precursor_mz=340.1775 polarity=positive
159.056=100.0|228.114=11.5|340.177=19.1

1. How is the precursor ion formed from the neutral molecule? [M+H]+
2. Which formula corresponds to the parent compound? C18H21N5O2
3. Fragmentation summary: 228.114 C13H14N3O+, 159.056 C9H7N2O+
4. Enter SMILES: Cc1nc(C(=O)N2CCCC2c2noc(C(C)C)n2)c2ccccn12
5. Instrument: Bruker timsTOF Pro 2
6. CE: 20 eV
7. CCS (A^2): 180.8
